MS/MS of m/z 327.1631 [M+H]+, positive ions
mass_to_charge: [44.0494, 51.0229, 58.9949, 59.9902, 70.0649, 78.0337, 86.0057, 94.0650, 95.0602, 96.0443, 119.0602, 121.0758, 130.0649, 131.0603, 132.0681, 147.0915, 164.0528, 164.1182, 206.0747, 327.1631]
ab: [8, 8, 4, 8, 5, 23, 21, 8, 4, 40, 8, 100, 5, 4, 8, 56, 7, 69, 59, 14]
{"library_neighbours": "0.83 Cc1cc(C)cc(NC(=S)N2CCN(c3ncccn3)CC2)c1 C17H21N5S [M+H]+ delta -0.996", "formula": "C18H22N4S", "fragments": "206.0747 C10H12N3S+; 164.1182 C9H14N3+; 147.0915 C9H11N2+; 132.0681 C8H8N2+; 121.0758 C7H9N2+; 86.0057 C3H4NS+; 78.0337 C5H4N+; 51.0229 C4H3+", "rdbe": "10", "smiles": "Cc1ccc(NC(=S)N2CCN(c3ccccn3)CC2)c(C)c1", "instrument": "Orbitrap ID-X, MSn scans merged into one pseudo-MS2", "collision_energy": "stepped or merged NCE 15/20/40/60"}
